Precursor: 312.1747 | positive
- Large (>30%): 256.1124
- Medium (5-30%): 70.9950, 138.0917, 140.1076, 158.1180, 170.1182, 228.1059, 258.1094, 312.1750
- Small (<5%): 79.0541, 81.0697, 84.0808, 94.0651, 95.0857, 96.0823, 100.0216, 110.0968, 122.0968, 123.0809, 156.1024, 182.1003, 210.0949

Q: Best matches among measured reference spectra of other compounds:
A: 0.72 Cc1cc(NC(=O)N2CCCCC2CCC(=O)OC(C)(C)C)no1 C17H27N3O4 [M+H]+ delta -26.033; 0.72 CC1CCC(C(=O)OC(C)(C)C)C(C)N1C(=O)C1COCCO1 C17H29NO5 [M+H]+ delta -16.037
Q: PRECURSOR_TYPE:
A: [M+H]+
Q: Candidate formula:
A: C15H25N3O2S
Q: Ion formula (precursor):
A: C15H26N3O2S+
Q: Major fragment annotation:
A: 256.1124 C11H18N3O2S+, 170.1182 C9H16NO2+, 158.1180 C8H16NO2+, 156.1024 C8H14NO2+, 140.1076 C8H14NO+, 138.0917 C8H12NO+, 122.0968 C8H12N+, 84.0808 C5H10N+
Q: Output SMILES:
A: CC(C)(C)OC(=O)CCC1CCCCN1Cc1csnn1
Q: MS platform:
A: Bruker timsTOF Pro 2
Q: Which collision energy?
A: stepped 20/40/60 eV
Q: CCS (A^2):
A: 172.8
